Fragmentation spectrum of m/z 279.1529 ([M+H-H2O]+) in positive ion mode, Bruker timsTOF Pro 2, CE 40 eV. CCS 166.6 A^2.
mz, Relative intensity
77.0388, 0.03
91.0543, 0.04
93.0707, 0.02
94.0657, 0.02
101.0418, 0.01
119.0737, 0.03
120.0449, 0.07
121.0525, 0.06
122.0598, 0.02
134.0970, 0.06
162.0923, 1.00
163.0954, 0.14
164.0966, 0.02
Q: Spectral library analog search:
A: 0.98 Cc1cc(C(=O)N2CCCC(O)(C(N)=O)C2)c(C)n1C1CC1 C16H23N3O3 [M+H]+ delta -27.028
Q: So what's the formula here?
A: C15H24N2O2S
Q: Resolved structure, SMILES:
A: CSC(CO)C(C)NC(=O)c1cc(C)n(C2CC2)c1C
